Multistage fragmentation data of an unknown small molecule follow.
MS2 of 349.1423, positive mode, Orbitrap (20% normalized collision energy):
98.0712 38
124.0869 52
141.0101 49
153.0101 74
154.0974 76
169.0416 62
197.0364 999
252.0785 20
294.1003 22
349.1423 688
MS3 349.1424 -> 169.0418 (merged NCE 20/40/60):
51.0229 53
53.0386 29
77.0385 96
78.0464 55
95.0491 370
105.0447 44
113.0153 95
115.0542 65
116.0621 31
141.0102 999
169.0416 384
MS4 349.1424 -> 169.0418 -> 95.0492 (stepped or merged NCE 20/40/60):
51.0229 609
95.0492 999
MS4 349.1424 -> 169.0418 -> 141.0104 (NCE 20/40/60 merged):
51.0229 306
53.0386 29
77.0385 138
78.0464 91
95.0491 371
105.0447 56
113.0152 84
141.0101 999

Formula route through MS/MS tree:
C17H22ClN4O2+ -(C8H12N4O)-> C9H10ClO+ -(C2H4)-> C7H6ClO+
{"adduct": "[M+H]+", "formula": "C17H21ClN4O2", "smiles": "CCCOc1ccc(Cl)cc1C(=O)N1CC(n2nc(C)nc2C)C1"}
